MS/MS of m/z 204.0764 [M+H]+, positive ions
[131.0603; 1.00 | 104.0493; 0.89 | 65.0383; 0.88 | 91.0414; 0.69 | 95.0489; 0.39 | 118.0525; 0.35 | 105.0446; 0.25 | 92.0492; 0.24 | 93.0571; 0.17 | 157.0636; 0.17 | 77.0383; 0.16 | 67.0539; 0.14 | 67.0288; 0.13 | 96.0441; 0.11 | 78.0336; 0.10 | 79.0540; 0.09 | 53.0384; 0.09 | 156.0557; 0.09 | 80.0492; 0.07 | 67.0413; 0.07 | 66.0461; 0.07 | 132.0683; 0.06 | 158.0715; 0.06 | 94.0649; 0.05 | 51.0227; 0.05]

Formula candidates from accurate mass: C7H13ClF3N (+1.3 ppm), C10H9N3O2 (-1.7 ppm), C5H9F4N3O (+4.7 ppm); 4 CHNOPSFCl formulas within 5 ppm. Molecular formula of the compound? C10H9N3O2. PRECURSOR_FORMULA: C10H10N3O2+. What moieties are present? carboxylic acid; pyrazole; pyrimidine. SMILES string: O=C(O)c1cc2nccc(C3CC3)n2n1. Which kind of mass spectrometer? Orbitrap ID-X. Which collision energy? NCE 60.
